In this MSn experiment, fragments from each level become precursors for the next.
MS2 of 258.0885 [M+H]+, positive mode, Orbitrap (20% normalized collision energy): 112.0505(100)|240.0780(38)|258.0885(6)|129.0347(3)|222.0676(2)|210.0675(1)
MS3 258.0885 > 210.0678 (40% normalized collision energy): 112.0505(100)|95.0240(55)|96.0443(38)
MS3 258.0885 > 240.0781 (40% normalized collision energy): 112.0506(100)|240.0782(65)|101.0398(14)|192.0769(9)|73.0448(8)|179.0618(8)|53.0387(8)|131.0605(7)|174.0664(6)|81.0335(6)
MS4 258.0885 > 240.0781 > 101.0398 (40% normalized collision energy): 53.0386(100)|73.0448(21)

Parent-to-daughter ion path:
C10H13FN3O4+ -(CH4O2)-> C9H9FN3O2+
C10H13FN3O4+ -(H2O)-> C10H11FN3O3+ -(C5H5N3O2)-> C5H6FO+
Q: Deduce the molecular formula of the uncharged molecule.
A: C10H12FN3O4
Q: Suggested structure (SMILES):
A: Nc1ccn(C2C(F)=C(CO)C(O)C2O)c(=O)n1
